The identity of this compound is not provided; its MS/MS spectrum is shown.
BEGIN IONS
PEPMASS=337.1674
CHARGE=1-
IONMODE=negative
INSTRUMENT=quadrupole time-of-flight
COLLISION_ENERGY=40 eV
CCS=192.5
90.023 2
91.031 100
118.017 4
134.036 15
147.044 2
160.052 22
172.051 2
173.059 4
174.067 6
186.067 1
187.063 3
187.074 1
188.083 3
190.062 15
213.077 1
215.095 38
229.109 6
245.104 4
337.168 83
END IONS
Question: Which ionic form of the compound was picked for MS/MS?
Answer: [M-H]-
Question: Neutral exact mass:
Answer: 338.1743
Question: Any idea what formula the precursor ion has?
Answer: C19H21N4O2-
Question: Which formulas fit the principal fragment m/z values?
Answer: 245.104 C12H13N4O2-, 229.109 C12H13N4O-, 215.095 C11H11N4O-, 190.062 C9H8N3O2-, 174.067 C9H8N3O-, 160.052 C8H6N3O-, 134.036 C6H4N3O-, 91.031 C5H3N2-
Question: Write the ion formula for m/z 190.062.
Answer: C9H8N3O2-
Question: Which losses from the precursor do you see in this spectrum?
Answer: C7H8 (toluene) to 245.104
Question: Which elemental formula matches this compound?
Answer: C19H22N4O2
Question: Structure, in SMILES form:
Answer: N#Cc1c[nH]c(C(=O)NC2CN(Cc3ccccc3)CCC2CO)c1
